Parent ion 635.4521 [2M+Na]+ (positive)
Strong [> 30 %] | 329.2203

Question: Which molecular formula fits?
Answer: C18H30N2O2
Question: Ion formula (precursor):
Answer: C36H60N4NaO4+
Question: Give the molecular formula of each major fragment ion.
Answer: 329.2203 C18H30N2NaO2+
Question: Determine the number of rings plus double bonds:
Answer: 5
Question: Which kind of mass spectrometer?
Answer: Bruker timsTOF Pro 2
Question: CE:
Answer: 40 eV
Question: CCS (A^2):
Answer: 249.9
